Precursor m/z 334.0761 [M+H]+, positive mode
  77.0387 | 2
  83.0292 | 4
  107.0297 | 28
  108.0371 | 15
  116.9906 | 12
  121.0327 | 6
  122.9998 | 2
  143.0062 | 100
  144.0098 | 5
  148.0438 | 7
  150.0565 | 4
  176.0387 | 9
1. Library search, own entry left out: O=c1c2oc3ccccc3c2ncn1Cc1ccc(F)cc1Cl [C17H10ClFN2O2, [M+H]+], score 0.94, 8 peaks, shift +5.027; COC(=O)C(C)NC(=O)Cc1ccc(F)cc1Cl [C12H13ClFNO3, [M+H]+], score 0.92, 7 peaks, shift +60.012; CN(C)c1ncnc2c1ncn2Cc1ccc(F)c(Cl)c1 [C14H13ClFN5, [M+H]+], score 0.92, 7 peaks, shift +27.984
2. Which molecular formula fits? C16H13ClFN3O2
3. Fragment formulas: 148.0438 C8H5FN2+, 143.0062 C7H5ClF+, 108.0371 C7H5F+, 107.0297 C7H4F+
4. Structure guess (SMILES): Fc1c(Cl)cccc1Cc1noc(-c2noc3c2CCCC3)n1
5. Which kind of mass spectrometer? Bruker timsTOF Pro 2
6. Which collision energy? 60 eV
7. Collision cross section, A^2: 175.3
